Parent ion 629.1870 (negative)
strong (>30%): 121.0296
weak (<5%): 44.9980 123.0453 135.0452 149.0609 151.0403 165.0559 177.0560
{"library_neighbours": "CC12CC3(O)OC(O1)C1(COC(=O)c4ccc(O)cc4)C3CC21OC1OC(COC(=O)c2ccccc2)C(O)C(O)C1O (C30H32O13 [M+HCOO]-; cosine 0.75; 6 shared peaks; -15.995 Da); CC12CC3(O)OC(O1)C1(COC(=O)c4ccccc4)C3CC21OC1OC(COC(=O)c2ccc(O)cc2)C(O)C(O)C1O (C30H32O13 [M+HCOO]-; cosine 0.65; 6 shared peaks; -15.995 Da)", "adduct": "[M+HCOO]-", "formula": "C30H32O12", "fragments": "135.0452 C8H7O2-, 121.0296 C7H5O2-", "rdbe": "15", "class": "Terpene glycosides", "groups": "ester; alcohol; glycoside; benzene ring", "smiles": "CC12CC3(O)OC(O1)C1(COC(=O)c4ccccc4)C3CC21OC1OC(COC(=O)c2ccccc2)C(O)C(O)C1O", "name": "Benzoylpaeoniflorin", "main_family": "Paeoniaceae", "instrument": "Orbitrap ID-X", "collision_energy": "NCE 60"}
